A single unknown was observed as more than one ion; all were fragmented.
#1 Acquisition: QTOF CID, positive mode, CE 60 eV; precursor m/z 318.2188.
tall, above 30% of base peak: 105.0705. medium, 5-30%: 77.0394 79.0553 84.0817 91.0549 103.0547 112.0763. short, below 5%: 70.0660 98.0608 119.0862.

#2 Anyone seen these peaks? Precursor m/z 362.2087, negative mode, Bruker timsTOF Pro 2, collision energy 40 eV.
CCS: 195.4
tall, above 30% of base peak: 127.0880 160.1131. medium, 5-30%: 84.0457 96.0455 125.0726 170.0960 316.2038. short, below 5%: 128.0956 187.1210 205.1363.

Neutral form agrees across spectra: 317.2115 from 318.2188 as [M+H]+; 317.2105 from 362.2087 as [M+HCOO]-.
{"formula": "C18H27N3O2", "fragments": "from the [M+H]+ precursor, 112.0763 C6H10NO+, 105.0705 C8H9+, 103.0547 C8H7+, 79.0553 C6H7+, 77.0394 C6H5+", "smiles": "CC(C)Cc1ccccc1CNC(=O)NC1CCC(=O)N(C)C1"}
